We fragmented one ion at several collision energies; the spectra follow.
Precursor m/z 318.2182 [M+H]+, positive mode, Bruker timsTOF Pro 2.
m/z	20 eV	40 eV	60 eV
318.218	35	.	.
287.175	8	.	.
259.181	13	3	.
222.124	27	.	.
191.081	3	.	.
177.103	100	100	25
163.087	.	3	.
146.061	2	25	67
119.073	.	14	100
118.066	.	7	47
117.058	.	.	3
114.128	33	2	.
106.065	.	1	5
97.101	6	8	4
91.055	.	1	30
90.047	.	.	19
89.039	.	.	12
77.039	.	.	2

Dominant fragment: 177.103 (C10H13N2O+) at low energy, 119.073 (C8H9N+) at high energy.
1. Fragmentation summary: 259.181 C16H23N2O+; 222.124 C11H16N3O2+; 177.103 C10H13N2O+; 146.061 C9H8NO+; 119.073 C8H9N+; 118.066 C8H8N+; 114.128 C7H16N+; 91.055 C7H7+
2. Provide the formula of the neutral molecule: C18H27N3O2
3. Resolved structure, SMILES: CNC(=O)Cc1ccc(NCC(=O)NC2CCCCC2C)cc1
